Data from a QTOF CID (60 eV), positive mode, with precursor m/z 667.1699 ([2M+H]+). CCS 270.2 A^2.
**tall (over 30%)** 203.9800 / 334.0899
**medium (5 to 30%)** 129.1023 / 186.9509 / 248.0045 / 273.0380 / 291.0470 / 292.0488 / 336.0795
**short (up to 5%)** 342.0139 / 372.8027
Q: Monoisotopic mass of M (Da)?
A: 333.0817
Q: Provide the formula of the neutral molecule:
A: C12H19N3O4S2
Q: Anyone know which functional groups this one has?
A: amide, alcohol, tertiary amine, sulfonamide, piperazine, thiophene
Q: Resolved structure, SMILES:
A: Cc1sc(C(=O)N2CCN(CCO)CC2)cc1S(N)(=O)=O
